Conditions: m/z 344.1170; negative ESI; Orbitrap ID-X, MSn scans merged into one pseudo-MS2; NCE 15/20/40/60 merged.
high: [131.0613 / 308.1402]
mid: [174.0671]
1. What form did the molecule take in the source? [M+Cl]-
2. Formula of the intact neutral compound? C18H19N3O2
3. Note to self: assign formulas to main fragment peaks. 308.1402 C18H18N3O2-, 174.0671 C9H8N3O-, 131.0613 C8H7N2-
4. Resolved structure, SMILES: COc1cccc(CCNC(=O)Nc2c[nH]c3ccccc23)c1
